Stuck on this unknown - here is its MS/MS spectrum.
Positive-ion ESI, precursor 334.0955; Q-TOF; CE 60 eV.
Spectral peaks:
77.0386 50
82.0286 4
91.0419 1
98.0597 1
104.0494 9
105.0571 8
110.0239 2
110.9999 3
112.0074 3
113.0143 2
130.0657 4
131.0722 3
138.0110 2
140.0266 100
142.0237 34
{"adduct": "[M+H]+", "formula": "C16H16ClN3O3", "smiles": "Cc1cc(C(=O)N(C)C2CCN(c3ccccc3Cl)C2=O)on1"}
